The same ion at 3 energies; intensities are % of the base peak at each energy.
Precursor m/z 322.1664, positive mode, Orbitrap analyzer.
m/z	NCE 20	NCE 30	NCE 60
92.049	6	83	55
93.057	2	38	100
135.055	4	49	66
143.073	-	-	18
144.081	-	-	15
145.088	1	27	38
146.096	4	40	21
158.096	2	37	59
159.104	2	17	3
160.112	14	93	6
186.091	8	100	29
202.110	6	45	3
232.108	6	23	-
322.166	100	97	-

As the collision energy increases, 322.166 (C18H20N5O+) gives way to 93.057 (C6H7N+) as the dominant ion.
1. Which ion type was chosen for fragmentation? [M+H]+
2. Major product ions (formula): 135.055 C7H7N2O+, 93.057 C6H7N+, 92.049 C6H6N+
3. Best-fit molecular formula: C18H19N5O
4. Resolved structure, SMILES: Cc1ccc(-n2nnc(C(=O)NCc3cccnc3)c2C)c(C)c1
